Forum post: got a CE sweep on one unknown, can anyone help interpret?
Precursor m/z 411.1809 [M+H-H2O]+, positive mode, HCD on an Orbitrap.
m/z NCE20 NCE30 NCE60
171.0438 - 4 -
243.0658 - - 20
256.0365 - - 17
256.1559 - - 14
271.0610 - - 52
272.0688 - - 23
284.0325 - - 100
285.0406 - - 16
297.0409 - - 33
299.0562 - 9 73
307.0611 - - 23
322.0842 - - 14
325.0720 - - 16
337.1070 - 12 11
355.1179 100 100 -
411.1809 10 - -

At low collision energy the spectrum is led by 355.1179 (C20H19O6+); at high energy, 284.0325 (C15H8O6+) takes over.
Fragments: 355.1179 C20H19O6+; 337.1070 C20H17O5+; 325.0720 C18H13O6+; 322.0842 C19H14O5+; 307.0611 C18H11O5+; 299.0562 C16H11O6+; 297.0409 C16H9O6+; 285.0406 C15H9O6+
Formula: C24H28O7
Class: Benzopyrans / 1-benzopyrans
Np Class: Shikimates and Phenylpropanoids / Xanthones / Plant xanthones
Smiles: COc1c(O)cc2oc3cc(O)c(CC=C(C)C)c(O)c3c(=O)c2c1CCC(C)(C)O
Name: Garcinone d
Main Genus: Garcinia
